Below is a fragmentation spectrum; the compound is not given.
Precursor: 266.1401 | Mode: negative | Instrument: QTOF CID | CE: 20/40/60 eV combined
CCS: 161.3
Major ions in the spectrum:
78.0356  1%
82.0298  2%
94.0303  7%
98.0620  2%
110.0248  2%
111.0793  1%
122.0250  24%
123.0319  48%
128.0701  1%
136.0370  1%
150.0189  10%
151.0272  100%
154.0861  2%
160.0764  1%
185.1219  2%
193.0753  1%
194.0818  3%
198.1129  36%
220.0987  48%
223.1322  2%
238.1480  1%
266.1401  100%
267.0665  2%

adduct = [M-H]-
formula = C14H21NO4
smiles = CC1(C)C(OCC)CC1(O)CNC(=O)c1ccoc1
